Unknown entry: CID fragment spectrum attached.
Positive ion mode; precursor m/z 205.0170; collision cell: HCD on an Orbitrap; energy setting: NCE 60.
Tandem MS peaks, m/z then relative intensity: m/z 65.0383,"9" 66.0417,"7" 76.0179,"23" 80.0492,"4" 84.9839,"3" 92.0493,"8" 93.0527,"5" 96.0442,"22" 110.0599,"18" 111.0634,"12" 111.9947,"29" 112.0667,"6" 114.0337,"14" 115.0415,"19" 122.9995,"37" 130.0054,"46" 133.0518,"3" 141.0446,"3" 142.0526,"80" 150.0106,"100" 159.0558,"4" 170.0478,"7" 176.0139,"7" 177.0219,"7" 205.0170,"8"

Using [M+H-H2O]+, the arithmetic 205.0170 + 17.0033 gives 222.0203 Da for M.
formula_candidates=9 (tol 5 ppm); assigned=C10H7ClN2O2; error=+3.1 ppm; rdbe=8
Interpretation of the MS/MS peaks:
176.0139 C9H5ClN2+, loss of CHO
142.0526 C9H6N2+, loss of CClO
111.9947 C5H3ClN+, loss of C5H3NO
96.0442 C5H6NO+, loss of C5ClN
76.0179 C5H2N+, loss of C5H4ClNO
Substructures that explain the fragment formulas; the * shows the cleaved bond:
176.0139 *c1cccn1-c1ncccc1Cl
142.0526 *c1cccnc1-n1cccc1*
111.9947 *c1ncccc1Cl
96.0442 *C(=O)c1cccn1*
Result: 1-(3-chloropyridin-2-yl)-1H-pyrrole-2-carboxylic acid | C10H7ClN2O2 | O=C(O)c1cccn1-c1ncccc1Cl
